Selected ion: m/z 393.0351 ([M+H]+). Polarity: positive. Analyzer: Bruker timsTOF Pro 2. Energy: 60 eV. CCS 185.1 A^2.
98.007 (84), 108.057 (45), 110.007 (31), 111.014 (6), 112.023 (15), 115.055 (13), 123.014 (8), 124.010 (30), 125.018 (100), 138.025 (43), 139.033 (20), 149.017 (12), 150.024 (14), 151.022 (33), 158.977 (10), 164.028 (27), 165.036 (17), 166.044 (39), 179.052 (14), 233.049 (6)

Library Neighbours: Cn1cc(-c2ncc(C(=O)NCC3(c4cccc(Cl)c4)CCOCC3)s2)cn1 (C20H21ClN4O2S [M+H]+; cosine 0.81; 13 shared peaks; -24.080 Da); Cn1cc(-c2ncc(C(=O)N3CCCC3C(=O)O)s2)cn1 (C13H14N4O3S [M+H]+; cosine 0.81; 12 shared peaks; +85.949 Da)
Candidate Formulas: C17H14Cl2N4OS (+3.3 ppm), C12H14ClFN6O2S2 (-3.6 ppm), C17H7F3N2O6 (+5.6 ppm), C15H14ClFO9 (-8.2 ppm), C11H8F3N6O5P (+8.3 ppm); 243 CHNOPSFCl formulas within 10 ppm
Formula: C17H14Cl2N4OS
Fragments: 166.044 C7H8N3S+; 138.025 C6H6N2S+; 125.018 C5H5N2S+
Smiles: Cn1cc(-c2ncc(C(=O)NC3CC3c3cccc(Cl)c3Cl)s2)cn1
